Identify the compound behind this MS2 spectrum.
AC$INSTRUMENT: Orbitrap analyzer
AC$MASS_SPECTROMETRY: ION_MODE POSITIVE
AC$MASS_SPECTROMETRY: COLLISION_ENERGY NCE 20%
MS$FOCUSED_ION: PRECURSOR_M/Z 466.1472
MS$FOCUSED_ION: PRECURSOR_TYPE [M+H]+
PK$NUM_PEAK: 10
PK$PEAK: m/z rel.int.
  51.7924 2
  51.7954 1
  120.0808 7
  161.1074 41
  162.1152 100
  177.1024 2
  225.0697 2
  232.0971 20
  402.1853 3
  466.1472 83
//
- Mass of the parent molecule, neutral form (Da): 465.1392
- Assign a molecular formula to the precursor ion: C21H28N3O5S2+
- Fragmentation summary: 162.1152 C10H14N2+, 161.1074 C10H13N2+, 120.0808 C8H10N+
- What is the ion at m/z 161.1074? C10H13N2+
- What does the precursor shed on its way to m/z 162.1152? C11H14NO5S2
- Anyone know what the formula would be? C21H27N3O5S2
- IHD? 10
- Does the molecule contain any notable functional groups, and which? methoxy, aniline nitrogen, sulfonamide, benzene ring, piperazine
- Name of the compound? 4-(1,1-dioxido-1,2-thiazinan-2-yl)-2-[(4-phenyl-1-piperazinyl)sulfonyl]phenyl methyl ether
- Inferred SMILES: COc1ccc(N2CCCCS2(=O)=O)cc1S(=O)(=O)N1CCN(c2ccccc2)CC1
